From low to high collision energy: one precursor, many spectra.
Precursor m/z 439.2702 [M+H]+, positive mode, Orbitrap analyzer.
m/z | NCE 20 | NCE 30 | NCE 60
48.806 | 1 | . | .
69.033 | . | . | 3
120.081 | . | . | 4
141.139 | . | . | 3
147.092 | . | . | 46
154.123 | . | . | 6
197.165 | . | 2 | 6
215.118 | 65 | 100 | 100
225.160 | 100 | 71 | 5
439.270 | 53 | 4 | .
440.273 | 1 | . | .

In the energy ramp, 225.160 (C12H21N2O2+) starts as the base peak and 215.118 (C13H15N2O+) ends as it.
FRAGMENTS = 225.160 C12H21N2O2+; 215.118 C13H15N2O+; 147.092 C9H11N2+
FORMULA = C25H34N4O3
SMILES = CCCCN1CCN(C(=O)C2CC(=O)N(c3ccc4c(c3)CCN4C(=O)C3CC3)C2)CC1
NAME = 4-(4-BUTYLPIPERAZINE-1-CARBONYL)-1-(1-CYCLOPROPANECARBONYL-2,3-DIHYDRO-1H-INDOL-5-YL)PYRROLIDIN-2-ONE
